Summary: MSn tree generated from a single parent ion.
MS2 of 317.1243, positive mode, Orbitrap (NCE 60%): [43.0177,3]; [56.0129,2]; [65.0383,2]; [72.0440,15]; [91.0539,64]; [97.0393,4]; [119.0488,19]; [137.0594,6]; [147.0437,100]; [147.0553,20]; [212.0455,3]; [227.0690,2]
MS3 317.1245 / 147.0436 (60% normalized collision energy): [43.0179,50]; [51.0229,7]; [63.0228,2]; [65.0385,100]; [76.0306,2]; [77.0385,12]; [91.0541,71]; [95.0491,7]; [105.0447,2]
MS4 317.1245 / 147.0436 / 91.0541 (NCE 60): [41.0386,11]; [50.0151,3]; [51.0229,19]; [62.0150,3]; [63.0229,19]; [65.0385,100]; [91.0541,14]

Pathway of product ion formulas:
C15H17N4O4+, minus C6H10N4O2 gives C9H7O2+, minus C2O2 gives C7H7+
1. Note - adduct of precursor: [M+H]+
2. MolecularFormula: C15H16N4O4
3. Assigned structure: COc1nc(CNC(=O)c2ccc(C(C)=O)cc2)nc(OC)n1
